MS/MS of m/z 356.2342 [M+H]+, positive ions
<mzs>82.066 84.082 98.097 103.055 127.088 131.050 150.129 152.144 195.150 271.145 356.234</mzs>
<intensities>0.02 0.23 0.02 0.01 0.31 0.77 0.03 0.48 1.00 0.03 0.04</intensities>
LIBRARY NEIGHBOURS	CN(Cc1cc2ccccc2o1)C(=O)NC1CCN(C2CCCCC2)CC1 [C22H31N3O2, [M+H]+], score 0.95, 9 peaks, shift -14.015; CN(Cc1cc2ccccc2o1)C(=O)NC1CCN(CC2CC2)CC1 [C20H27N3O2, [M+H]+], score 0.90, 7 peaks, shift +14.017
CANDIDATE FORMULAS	C20H34ClNO2 (-2.5 ppm), C21H29N3O2 (+2.7 ppm), C18H33N3O2S (-6.8 ppm), C16H27F2N7 (-7.5 ppm), C15H34ClN3O4 (+8.8 ppm); 30 CHNOPSFCl formulas within 10 ppm
FORMULA	C21H29N3O2
PRECURSOR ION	C21H30N3O2+
FRAGMENTS	195.150 C11H19N2O+; 152.144 C10H18N+; 131.050 C9H7O+
SMILES	CN(Cc1cc2ccccc2o1)C(=O)NC1CCN(C2CCCC2)CC1
INSTRUMENT	Bruker timsTOF Pro 2
COLLISION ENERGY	40 eV
CCS	187.9
